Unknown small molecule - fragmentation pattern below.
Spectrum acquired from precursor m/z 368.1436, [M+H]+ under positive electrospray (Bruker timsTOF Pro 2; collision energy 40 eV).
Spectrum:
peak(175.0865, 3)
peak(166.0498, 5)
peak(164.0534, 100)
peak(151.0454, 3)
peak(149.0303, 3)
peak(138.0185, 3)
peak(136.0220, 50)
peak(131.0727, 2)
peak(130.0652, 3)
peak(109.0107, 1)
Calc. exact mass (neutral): 367.1354
Which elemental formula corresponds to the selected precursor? C20H22N3O2S+
Q: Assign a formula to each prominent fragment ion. 164.0534 C9H10NS+, 151.0454 C8H9NS+, 136.0220 C7H6NS+
Fragment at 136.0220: C7H6NS+
Which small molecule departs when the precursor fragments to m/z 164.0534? C11H12N2O2
Write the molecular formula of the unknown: C20H21N3O2S
Rings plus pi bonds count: 12
Present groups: amide; aniline nitrogen; thioether; benzene ring
Candidate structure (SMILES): CC(=O)N1CCc2cc(NC(=O)CN3CCSc4ccccc43)ccc21
